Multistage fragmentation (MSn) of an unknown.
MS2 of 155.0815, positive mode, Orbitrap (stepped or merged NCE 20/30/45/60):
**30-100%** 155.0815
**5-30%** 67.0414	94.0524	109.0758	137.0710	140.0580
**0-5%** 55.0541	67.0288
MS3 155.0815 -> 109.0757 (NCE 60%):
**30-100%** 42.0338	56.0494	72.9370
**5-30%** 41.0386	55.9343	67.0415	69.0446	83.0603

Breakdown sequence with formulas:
C7H11N2O2+ -(CH2O2)-> C6H9N2+
Adduct	[M+H]+
Formula	C7H10N2O2
Smiles	CC(C)c1cc(C(=O)O)n[nH]1
